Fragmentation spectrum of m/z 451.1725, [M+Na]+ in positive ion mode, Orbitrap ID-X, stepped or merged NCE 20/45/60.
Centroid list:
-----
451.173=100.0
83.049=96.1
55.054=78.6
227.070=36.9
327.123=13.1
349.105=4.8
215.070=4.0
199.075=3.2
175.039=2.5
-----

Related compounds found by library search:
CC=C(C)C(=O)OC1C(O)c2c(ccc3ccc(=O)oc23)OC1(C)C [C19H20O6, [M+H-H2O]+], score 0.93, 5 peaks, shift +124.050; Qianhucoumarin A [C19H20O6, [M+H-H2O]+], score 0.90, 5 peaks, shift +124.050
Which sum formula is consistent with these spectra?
C24H28O7
Write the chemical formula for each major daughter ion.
349.105 C19H18NaO5+; 327.123 C19H19O5+; 227.070 C14H11O3+; 83.049 C5H7O+; 55.054 C4H7+
Chemical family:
Coumarins and derivatives
Biosynthetic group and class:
Shikimates and Phenylpropanoids; Coumarins; Pyranocoumarins
Annotated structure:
CC(C)CC(=O)OC1c2c(ccc3ccc(=O)oc23)OC(C)(C)C1OC(=O)C(C)=CC
Which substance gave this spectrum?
Praeruptorin E
